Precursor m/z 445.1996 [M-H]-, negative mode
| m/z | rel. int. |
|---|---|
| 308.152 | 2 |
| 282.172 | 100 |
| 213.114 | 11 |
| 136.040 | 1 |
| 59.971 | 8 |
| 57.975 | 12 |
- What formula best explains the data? C24H26N6O3
- Interpreted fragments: 282.172 C16H20N5-; 213.114 C12H13N4-
- Suggested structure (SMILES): Cc1ccc(Nc2nc(C)cc(N3CCN(C(=O)Nc4ccc5c(c4)OCO5)CC3)n2)cc1
- Identify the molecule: N-(2H-1,3-BENZODIOXOL-5-YL)-4-{6-METHYL-2-[(4-METHYLPHENYL)AMINO]PYRIMIDIN-4-YL}PIPERAZINE-1-CARBOXAMIDE
- MS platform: Orbitrap ID-X
- Collision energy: NCE 30%
